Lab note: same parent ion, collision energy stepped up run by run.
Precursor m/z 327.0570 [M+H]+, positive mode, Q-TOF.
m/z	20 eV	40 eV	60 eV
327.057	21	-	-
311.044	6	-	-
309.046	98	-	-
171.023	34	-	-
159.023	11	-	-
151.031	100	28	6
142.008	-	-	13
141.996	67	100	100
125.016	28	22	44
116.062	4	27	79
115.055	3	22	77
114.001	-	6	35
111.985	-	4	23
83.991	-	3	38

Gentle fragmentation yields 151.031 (C9H8Cl+) as the main ion, while stronger fragmentation makes 141.996 (C5H4NO2S+) the main ion.
{"formula": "C14H15ClN2O3S", "smiles": "O=C(NCC(CO)c1ccc(Cl)cc1)c1csc(CO)n1"}
